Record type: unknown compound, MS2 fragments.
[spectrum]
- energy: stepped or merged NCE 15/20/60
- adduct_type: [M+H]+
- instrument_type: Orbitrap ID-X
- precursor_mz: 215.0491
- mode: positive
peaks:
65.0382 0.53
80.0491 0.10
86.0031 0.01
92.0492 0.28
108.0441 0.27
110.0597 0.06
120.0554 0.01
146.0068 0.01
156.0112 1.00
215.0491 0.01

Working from [M+H]+: M = 215.0491 - 1.0073 = 214.0418 Da.
Formula: C8H10N2O3S, +2.9 ppm, RDBE 5 (one of 9 candidates at 5 ppm).
My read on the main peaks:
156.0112 C6H6NO2S+, loss of C2H5NO
92.0492 C6H6N+, loss of C2H5NO3S
Substructures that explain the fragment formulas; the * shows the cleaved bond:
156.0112 *S(=O)(=O)c1ccc(N)cc1
92.0492 *c1ccc(N)cc1
These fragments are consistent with sulfacetamide, C8H10N2O3S (CC(=O)NS(=O)(=O)c1ccc(N)cc1).
